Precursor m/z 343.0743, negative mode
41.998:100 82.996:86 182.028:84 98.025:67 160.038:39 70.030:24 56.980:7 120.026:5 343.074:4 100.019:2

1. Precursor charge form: [M-H]-
2. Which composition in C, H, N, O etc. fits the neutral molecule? C15H15F3N2O2S
3. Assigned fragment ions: 182.028 C8H8NO2S-; 82.996 C4H3S-; 41.998 CNO-
4. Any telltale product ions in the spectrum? 41.998 = cyanate
5. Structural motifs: alcohol; urea; benzene ring; thiophene; trifluoromethyl
6. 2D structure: CC(O)(CNC(=O)Nc1cccc(C(F)(F)F)c1)c1cccs1
7. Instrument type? Orbitrap ID-X, MSn scans merged into one pseudo-MS2
8. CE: NCE 15/20/40/60 merged
